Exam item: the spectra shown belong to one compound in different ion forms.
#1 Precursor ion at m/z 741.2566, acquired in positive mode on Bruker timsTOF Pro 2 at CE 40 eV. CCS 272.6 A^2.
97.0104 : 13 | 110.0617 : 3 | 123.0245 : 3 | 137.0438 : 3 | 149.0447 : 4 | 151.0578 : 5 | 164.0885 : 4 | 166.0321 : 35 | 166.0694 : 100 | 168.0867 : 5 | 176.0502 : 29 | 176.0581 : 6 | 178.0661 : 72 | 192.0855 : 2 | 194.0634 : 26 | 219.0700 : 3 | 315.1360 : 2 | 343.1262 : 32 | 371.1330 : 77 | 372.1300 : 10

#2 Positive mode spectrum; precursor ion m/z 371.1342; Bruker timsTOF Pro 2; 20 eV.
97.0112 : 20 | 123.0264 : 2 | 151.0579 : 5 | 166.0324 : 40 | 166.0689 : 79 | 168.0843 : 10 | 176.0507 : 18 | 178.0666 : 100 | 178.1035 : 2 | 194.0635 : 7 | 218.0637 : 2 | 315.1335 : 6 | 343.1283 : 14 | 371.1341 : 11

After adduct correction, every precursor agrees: 370.1247 from 741.2566 as [2M+H]+; 370.1269 from 371.1342 as [M+H]+.
FORMULA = C19H19FN4OS
FRAGMENTS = from the [2M+H]+ precursor, 219.0700 C10H11N4S+; 194.0634 C10H12NOS+; 166.0321 C8H8NOS+; 151.0578 C9H11S+; 97.0104 C5H5S+
SMILES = Cc1cc(F)ccc1-n1cc(C(=O)N2CCC(c3ccsc3)CC2)nn1
